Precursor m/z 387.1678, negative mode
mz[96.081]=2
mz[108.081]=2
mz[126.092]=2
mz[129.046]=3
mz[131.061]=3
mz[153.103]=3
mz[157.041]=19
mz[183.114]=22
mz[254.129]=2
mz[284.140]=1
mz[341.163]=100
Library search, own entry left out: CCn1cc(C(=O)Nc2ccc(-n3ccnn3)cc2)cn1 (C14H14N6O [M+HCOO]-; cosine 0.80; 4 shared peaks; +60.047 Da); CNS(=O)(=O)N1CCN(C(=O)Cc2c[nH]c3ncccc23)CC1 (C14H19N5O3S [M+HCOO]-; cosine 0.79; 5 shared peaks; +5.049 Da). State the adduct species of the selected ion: [M+HCOO]-. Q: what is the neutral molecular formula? C18H22N4O3. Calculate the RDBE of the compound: 10. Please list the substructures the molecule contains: amide; benzene ring; pyrrolidine; pyrazole. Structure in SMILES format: CNC(=O)C12CCOCC1CN(C(=O)Cc1ccc3cn[nH]c3c1)C2. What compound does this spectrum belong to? (3aR,7aR)-2-[2-(1H-indazol-6-yl)acetyl]-N-methyl-octahydropyrano[3,4-c]pyrrole-7a-carboxamide. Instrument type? Bruker timsTOF Pro 2. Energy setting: stepped 20/40/60 eV. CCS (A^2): 196.6.
